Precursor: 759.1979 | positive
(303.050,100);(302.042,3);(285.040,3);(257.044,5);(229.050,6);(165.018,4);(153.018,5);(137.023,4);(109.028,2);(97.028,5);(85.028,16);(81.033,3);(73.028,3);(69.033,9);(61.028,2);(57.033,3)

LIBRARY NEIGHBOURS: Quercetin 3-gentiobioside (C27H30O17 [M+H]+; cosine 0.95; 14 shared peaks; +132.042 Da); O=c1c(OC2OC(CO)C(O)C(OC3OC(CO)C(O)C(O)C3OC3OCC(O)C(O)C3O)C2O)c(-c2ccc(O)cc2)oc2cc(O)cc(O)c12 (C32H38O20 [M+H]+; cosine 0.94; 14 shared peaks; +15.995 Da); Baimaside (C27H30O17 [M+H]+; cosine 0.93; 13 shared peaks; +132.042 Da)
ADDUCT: [M+H]+
FORMULA: C32H38O21
CLASS: Flavonoid glycosides
GROUPS: phenol, alcohol, glycoside, benzene ring
SMILES: O=c1c(OC2OC(CO)C(O)C(OC3OC(CO)C(O)C(O)C3OC3OCC(O)C(O)C3O)C2O)c(-c2ccc(O)c(O)c2)oc2cc(O)cc(O)c12
INSTRUMENT: Orbitrap ID-X
COLLISION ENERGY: NCE 60%
